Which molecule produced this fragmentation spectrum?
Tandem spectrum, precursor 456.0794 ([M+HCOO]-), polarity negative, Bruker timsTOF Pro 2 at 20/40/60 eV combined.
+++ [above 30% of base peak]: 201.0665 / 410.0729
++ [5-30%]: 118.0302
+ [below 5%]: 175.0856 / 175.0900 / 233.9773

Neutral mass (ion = [M+HCOO]-): 456.0794 - 44.9982 = 411.0812 Da.
Taking C21H18ClN3O2S from the 216 candidates at 10 ppm (+0.9 ppm error, RDBE 14).
Explaining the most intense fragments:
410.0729 C21H17ClN3O2S-, loss of formic acid from the adduct (CH2O2)
233.9773 C11H5ClNOS-, loss of C11H14N2O3
201.0665 C11H9N2O2-, loss of C11H10ClNO2S
118.0302 C7H4NO-, loss of C15H15ClN2O3S
Likely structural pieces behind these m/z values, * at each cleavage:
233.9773 *C(=O)Cc1csc(-c2ccccc2Cl)n1
201.0665 *C(=O)Nc1cccc(C(=O)NC2CC2)c1
ID: O=C(Cc1csc(-c2ccccc2Cl)n1)Nc1cccc(C(=O)NC2CC2)c1  FORMULA: C21H18ClN3O2S
